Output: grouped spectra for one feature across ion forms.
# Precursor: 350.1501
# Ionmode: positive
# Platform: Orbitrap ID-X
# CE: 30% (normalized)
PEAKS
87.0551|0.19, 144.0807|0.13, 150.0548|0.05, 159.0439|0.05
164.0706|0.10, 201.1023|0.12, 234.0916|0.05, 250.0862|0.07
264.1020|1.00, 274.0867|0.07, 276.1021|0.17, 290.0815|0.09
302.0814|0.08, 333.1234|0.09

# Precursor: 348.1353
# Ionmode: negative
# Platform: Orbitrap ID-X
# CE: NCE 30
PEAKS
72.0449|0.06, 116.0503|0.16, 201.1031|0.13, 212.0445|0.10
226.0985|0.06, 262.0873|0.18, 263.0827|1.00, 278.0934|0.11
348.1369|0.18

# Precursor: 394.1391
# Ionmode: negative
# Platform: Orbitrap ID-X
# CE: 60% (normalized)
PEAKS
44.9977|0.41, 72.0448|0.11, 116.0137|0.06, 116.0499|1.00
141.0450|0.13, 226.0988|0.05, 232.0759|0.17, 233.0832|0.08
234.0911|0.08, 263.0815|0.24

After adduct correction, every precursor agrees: 349.1428 from 350.1501 as [M+H]+, 349.1426 from 348.1353 as [M-H]-, 349.1409 from 394.1391 as [M+HCOO]-.
Q: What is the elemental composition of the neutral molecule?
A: C20H19N3O3
Q: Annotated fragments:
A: from the [M+HCOO]- precursor, 263.0815 C16H11N2O2-; 232.0759 C16H10NO-; 141.0450 C9H5N2-; 116.0499 C8H6N-; 44.9977 CHO2-
Q: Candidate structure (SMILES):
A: CNC(=O)C1Cc2c([nH]c3ccccc23)C(c2ccc3c(c2)OCO3)N1
